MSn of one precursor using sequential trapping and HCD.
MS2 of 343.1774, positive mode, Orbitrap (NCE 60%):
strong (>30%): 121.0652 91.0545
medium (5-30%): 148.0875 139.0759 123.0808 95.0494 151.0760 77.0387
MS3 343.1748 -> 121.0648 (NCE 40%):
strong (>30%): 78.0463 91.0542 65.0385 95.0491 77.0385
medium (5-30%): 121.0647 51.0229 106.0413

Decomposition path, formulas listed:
C18H23N4O3+ -(C10H14N4O2)-> C8H9O+
Note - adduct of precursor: [M+H]+. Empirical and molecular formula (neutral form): C18H22N4O3. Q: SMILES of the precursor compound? COc1ccc(OC)c(CNC(=O)c2ccnc(N3CCCC3)n2)c1.
